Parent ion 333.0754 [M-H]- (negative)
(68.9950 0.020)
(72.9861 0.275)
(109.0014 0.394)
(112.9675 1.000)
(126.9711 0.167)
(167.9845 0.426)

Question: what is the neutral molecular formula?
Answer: C11H13F3N6OS
Question: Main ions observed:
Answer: 167.9845 C3HF3N3S-
Question: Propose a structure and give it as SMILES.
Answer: CC(C)Cn1cc(NC(=O)Nc2nnc(C(F)(F)F)s2)cn1
Question: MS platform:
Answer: Bruker timsTOF Pro 2
Question: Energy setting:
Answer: 60 eV
Question: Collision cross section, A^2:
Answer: 176.0
